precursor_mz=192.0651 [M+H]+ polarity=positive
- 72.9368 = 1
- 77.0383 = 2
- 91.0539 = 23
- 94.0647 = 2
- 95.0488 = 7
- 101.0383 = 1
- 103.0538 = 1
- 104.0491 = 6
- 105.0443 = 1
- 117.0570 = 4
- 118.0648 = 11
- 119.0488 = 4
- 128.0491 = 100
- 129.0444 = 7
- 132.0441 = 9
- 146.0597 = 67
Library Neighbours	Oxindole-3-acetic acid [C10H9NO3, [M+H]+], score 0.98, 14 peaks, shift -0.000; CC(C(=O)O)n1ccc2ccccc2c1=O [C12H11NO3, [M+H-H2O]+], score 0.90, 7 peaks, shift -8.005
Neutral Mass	191.0582
Formula	C10H9NO3
Neutral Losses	CH2O2 (formic acid (or H2O + CO)) to 146.0597
Class	Organoheterocyclic compounds / Quinolines and derivatives
Smiles	O=C1CC(C(=O)O)c2ccccc2N1
Name	2-oxo-1,2,3,4-tetrahydroquinoline-4-carboxylic acid
Instrument	Orbitrap ID-X
Collision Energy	NCE 60
